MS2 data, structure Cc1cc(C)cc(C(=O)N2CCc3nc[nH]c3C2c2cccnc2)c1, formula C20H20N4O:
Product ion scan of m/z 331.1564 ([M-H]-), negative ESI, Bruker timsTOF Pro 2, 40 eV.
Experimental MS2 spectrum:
168.057 (999), 170.073 (775), 148.077 (285), 143.061 (259), 239.107 (50), 141.045 (46), 116.050 (37), 134.036 (31), 155.049 (23)
CCS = 185.5
